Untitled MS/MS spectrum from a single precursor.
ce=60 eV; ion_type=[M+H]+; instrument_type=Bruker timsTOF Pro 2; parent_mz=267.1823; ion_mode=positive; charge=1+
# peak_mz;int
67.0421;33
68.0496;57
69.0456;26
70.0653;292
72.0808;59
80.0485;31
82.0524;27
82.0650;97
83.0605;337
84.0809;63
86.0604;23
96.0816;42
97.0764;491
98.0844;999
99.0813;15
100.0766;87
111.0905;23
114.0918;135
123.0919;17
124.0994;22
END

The [M+H]+ assignment implies a neutral mass of 267.1823 - 1.0073 = 266.1750 Da.
A 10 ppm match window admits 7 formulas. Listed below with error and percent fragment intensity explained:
C10H23FN4O3 -1.5 ppm, 58%
C13H22N4O2 +2.8 ppm, 100%
C11H27N2O3P -3.4 ppm, 59%
C8H23ClN8 +6.0 ppm, 55%
C10H26N4O2S -9.9 ppm, 58%
In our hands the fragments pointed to C13H22N4O2: +2.8 ppm, RDBE 5.
Proposed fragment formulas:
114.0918 C6H12NO+, loss of C7H11N3O
98.0844 C5H10N2+, loss of C8H13N2O2
97.0764 C5H9N2+, loss of C8H14N2O2
83.0605 C4H7N2+, loss of C9H16N2O2
70.0653 C4H8N+, loss of C9H15N3O2
Fragment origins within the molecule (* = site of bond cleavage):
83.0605 *N1CCN(*)CC1
Annotation: CC(O)CN1CCN(Cc2noc(C3CC3)n2)CC1, C13H22N4O2
